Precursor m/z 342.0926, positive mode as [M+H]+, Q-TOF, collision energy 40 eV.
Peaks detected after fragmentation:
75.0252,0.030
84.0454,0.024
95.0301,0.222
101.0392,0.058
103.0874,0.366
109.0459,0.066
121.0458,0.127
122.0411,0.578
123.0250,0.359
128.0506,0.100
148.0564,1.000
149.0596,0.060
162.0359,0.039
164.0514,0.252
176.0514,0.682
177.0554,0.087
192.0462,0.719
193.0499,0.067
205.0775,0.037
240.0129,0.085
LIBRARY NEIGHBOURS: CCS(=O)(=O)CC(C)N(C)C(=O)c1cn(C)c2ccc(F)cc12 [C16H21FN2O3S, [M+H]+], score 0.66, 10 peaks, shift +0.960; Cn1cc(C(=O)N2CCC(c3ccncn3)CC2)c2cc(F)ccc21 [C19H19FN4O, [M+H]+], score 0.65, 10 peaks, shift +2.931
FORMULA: C14H16FN3O4S
GROUPS: amide; sulfonamide; benzene ring; aryl fluoride
SMILES: CN(C)C(=O)CNS(=O)(=O)Cc1cc(-c2ccc(F)cc2)no1
